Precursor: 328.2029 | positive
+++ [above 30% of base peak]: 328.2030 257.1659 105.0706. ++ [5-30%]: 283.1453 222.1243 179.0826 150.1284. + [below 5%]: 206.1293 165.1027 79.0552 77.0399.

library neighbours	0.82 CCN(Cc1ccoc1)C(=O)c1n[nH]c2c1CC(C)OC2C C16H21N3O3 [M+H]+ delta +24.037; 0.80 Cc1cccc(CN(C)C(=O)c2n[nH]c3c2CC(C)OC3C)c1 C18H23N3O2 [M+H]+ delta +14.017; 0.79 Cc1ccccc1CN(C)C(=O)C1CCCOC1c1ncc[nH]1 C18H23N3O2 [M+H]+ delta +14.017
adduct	[M+H]+
formula	C19H25N3O2
precursor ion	C19H26N3O2+
smiles	C(=O)(c1c(C)nc(C(C)C)[nH]c1=O)N(CC)Cc1cccc(C)c1
instrument	Bruker timsTOF Pro 2
collision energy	20 eV
ccs	177.2
